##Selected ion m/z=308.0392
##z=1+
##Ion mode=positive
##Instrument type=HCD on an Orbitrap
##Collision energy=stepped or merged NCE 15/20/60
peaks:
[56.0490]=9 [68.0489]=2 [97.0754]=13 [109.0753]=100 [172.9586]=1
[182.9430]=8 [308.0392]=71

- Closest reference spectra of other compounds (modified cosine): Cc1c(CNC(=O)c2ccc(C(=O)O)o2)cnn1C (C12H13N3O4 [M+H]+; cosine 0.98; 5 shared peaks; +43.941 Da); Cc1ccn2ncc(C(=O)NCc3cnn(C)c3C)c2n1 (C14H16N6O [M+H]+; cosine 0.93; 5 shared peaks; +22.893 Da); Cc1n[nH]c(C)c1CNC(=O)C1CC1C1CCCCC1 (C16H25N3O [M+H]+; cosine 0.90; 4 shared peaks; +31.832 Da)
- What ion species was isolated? [M+H]+
- Molecular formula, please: C13H14BrN3O
- Please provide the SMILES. c1(C(=O)NCc2cnn(C)c2C)cccc(Br)c1
